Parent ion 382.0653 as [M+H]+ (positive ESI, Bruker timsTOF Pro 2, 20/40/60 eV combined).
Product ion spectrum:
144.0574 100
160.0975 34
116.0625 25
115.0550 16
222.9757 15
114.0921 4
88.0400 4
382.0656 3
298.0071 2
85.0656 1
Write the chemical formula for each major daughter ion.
222.9757 C10H8BrO+, 160.0975 C7H14NO3+, 144.0574 C10H8O+, 116.0625 C9H8+, 115.0550 C9H7+
Which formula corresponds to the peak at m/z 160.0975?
C7H14NO3+
Neutral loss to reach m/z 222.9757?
C7H13NO3
What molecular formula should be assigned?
C17H20BrNO4
Determine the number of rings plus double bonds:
8
What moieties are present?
carboxylic acid, amide, benzene ring, aryl bromide
Output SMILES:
C(C(=O)O)N(C(=O)C1CC1c1cccc(Br)c1)C1CCOCC1
Structure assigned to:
2-{1-[2-(3-bromophenyl)cyclopropyl]-N-(oxan-4-yl)formamido}acetic acid
